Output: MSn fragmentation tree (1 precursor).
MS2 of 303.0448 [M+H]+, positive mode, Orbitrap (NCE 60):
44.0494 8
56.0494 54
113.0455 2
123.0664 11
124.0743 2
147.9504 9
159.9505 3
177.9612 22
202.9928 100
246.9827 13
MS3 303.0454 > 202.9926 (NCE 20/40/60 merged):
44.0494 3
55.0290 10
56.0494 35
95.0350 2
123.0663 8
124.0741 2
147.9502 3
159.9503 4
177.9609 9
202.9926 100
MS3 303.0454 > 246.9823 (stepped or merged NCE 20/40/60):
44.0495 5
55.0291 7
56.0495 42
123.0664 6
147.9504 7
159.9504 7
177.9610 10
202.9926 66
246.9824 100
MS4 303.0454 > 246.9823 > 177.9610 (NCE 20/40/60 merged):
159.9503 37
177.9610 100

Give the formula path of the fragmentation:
C10H16BrN4O2+ -(C5H8O2)-> C5H8BrN4+
C10H16BrN4O2+ -(C4H8)-> C6H8BrN4O2+
Question: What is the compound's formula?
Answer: C10H15BrN4O2
Question: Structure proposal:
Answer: CC(C)(C)OC(=O)N1CCn2c(Br)nnc2C1
